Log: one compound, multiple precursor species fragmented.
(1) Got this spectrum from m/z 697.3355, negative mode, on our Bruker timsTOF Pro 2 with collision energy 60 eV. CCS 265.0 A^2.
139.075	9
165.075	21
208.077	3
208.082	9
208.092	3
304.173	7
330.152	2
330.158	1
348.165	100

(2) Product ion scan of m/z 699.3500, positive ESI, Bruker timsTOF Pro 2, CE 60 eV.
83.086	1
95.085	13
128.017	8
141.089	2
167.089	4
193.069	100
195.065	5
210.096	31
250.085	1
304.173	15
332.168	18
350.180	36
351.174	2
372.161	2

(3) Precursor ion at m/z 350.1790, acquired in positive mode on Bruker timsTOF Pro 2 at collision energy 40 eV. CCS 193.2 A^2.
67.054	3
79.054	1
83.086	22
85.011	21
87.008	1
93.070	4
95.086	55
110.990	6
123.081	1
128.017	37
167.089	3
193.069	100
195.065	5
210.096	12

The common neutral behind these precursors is 349.1714 from 697.3355 as [2M-H]-, 349.1714 from 699.3500 as [2M+H]+, 349.1717 from 350.1790 as [M+H]+.
Candidate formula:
C19H27NO3S
List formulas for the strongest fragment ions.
from the [2M+H]+ precursor, 350.180 C19H28NO3S+; 332.168 C19H26NO2S+; 304.173 C18H26NOS+; 210.096 C11H16NOS+; 193.069 C11H13OS+
Proposed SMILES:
O=C(NC1CCCC(C(=O)O)CC1)c1csc(C2CCCCC2)c1
